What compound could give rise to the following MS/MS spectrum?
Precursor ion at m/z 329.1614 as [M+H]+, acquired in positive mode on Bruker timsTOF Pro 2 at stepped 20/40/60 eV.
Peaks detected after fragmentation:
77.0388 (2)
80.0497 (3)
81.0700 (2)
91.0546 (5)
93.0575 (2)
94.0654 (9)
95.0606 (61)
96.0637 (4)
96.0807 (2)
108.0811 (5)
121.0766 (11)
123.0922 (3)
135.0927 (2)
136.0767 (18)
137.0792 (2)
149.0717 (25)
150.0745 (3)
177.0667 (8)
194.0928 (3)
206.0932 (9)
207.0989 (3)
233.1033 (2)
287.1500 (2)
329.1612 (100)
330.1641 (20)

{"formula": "C17H20N4O3", "name": "3-[(1-methyl-1H-pyrazol-4-yl)methyl]-1-[(4,5,6,7-tetrahydro-1,2-benzoxazol-3-yl)methyl]pyrrolidine-2,5-dione", "smiles": "Cn1cc(CC2CC(=O)N(Cc3noc4c3CCCC4)C2=O)cn1"}
